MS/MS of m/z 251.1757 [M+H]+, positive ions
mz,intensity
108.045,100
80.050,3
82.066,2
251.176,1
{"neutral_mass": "250.1681", "formula": "C14H22N2O2", "fragments": "108.045 C6H6NO+; 80.050 C5H6N+", "name": "2-methyl-N-[1-(oxan-4-yl)propyl]-1H-pyrrole-3-carboxamide", "smiles": "CCC(NC(=O)c1cc[nH]c1C)C1CCOCC1", "instrument": "Bruker timsTOF Pro 2", "collision_energy": "20/40/60 eV combined", "ccs": "157.7"}
